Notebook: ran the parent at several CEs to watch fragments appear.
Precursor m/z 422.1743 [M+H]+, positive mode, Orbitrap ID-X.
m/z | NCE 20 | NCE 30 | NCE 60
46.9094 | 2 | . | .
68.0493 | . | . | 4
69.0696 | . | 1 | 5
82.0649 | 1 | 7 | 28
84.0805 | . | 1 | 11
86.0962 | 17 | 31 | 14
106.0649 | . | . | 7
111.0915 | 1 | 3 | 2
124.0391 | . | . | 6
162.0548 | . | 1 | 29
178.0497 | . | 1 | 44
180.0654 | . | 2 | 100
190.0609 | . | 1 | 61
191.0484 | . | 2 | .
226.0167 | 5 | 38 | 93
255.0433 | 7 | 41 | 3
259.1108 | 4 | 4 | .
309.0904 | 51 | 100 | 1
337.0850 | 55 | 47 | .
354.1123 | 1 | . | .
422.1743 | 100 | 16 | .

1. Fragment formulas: 337.0850 C15H17N2O5S+; 309.0904 C14H17N2O4S+; 255.0433 C10H11N2O4S+; 226.0167 C9H8NO4S+; 162.0548 C9H8NO2+; 86.0962 C5H12N+; 84.0805 C5H10N+; 82.0649 C5H8N+
2. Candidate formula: C20H27N3O5S
3. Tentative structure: CC1Oc2ccc(S(=O)(=O)N3CCC(C(=O)NC4CCCC4)CC3)cc2NC1=O
